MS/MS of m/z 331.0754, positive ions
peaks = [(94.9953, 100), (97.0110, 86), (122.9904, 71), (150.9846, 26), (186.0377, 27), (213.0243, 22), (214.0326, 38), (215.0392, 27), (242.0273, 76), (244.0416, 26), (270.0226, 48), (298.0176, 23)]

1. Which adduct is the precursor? [M+H]+
2. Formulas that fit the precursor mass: C16H14N2O4S (+2.1 ppm), C14H11FN6OS (-5.4 ppm), C12H20ClFO5S (-6.9 ppm), C10H19ClN2O6S (+8.8 ppm); 93 CHNOPSFCl formulas within 10 ppm
3. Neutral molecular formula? C16H14N2O4S
4. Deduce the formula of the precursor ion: C16H15N2O4S+
5. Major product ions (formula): 298.0176 C15H8NO4S+; 270.0226 C14H8NO3S+; 244.0416 C13H10NO2S+; 242.0273 C13H8NO2S+
6. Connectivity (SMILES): COc1ccc(-c2nc(-c3cc(C(N)=O)co3)cs2)cc1OC
7. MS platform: Bruker timsTOF Pro 2
8. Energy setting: 60 eV
9. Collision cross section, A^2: 180.5
